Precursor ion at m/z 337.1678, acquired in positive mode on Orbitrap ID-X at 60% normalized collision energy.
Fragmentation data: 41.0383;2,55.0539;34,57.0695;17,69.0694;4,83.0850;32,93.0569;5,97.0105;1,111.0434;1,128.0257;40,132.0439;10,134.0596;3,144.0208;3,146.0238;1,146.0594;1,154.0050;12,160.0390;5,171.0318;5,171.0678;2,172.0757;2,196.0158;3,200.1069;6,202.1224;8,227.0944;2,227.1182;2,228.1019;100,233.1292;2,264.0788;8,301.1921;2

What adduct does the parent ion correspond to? [M+H]+. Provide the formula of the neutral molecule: C18H25ClN2O2. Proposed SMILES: CC(C)CNC(=O)c1ccc(Cl)c(NC(=O)CC2CCCC2)c1.
